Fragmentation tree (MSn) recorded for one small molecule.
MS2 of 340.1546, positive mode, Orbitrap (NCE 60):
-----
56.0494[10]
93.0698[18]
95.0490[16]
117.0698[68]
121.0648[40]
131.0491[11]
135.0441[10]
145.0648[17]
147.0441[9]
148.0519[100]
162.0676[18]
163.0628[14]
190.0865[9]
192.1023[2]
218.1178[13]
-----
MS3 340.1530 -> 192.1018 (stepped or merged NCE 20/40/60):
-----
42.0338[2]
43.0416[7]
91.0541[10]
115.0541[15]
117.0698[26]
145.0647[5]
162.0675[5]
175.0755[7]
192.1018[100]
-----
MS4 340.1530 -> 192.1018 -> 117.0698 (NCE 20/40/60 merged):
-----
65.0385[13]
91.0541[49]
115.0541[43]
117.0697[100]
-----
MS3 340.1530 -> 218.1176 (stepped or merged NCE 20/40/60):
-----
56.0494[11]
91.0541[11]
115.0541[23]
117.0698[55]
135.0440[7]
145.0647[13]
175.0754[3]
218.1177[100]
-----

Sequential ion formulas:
C20H22NO4+ -(C9H8O2)-> C11H14NO2+ -(C2H5NO2)-> C9H9+
C20H22NO4+ -(C7H6O2)-> C13H16NO2+
- Ionization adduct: [M+H]+
- Assigned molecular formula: C20H21NO4
- Which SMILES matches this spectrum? CC(Oc1ccccc1)C(=O)N1CCC(c2ccc3c(c2)OCO3)C1
